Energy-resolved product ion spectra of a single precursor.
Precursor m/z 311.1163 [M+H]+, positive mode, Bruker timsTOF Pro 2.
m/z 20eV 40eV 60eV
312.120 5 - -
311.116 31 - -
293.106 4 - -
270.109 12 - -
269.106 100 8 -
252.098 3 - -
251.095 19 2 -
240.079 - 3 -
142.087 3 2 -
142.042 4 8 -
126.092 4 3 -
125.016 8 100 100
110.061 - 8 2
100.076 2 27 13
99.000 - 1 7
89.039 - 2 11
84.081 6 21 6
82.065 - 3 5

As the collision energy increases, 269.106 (C13H18ClN2O2+) gives way to 125.016 (C7H6Cl+) as the dominant ion.
FRAGMENTS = 269.106 C13H18ClN2O2+, 251.095 C13H16ClN2O+, 125.016 C7H6Cl+, 100.076 C5H10NO+, 89.039 C7H5+, 84.081 C5H10N+
FORMULA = C15H19ClN2O3
SMILES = CC(=O)N1CCCC(O)(C(=O)NCc2ccccc2Cl)C1
